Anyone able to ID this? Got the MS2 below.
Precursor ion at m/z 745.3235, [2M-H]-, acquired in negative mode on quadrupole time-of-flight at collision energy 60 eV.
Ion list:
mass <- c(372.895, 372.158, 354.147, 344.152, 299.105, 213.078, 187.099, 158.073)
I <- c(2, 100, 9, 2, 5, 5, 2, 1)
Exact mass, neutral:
373.1651
Report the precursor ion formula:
C40H37N14O2-
Peak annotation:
372.158 C20H18N7O-, 354.147 C20H16N7-, 213.078 C11H9N4O-
Ion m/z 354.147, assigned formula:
C20H16N7-
Determine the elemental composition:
C20H19N7O
What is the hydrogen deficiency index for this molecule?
15
Functional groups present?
amide, benzene ring
What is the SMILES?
n1nc(-c2ccc(C(=O)Nc3ccccc3-c3nc(CC)n[nH]3)cc2)[nH]c1C
